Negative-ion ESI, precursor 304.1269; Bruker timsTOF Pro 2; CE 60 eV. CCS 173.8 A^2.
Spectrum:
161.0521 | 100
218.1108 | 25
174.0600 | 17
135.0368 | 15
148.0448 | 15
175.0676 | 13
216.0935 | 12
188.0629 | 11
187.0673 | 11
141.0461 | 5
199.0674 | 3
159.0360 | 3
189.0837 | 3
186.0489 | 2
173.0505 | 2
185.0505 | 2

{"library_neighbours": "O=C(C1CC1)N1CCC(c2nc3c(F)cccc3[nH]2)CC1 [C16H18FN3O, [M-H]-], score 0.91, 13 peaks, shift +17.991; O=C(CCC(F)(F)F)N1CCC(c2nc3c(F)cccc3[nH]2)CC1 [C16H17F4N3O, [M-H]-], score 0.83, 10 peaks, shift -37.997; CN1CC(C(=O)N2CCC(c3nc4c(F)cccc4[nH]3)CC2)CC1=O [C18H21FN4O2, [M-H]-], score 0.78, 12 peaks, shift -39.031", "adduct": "[M-H]-", "candidate_formulas": "C16H17F2N3O (+0.7 ppm), C11H23N5OS2 (-0.7 ppm), C10H19F4N3O3 (-6.8 ppm), C9H22F2N3O4P (+8.4 ppm); 26 CHNOPSFCl formulas within 10 ppm", "formula": "C16H17F2N3O", "smiles": "C(=O)(C1CC1F)N1CCC(c2nc3c(F)cccc3[nH]2)CC1"}
